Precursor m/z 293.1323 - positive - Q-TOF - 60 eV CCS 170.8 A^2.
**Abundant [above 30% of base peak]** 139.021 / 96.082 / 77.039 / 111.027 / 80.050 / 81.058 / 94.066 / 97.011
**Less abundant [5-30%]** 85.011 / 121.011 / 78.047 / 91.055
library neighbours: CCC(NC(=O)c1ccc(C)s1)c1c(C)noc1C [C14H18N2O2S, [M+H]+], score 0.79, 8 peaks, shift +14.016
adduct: [M+H]+
candidate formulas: C13H14F2N6 (+0.8 ppm), C15H20N2O2S (+1.6 ppm), C20H17FO (-4.5 ppm); 31 CHNOPSFCl formulas within 10 ppm
formula: C15H20N2O2S
fragments: 139.021 C7H7OS+, 121.011 C7H5S+, 111.027 C6H7S+, 97.011 C5H5S+, 96.082 C6H10N+, 94.066 C6H8N+, 85.011 C4H5S+, 80.050 C5H6N+
smiles: CC(C)(NC(=O)c1sccc1CC)c1c(C)noc1C
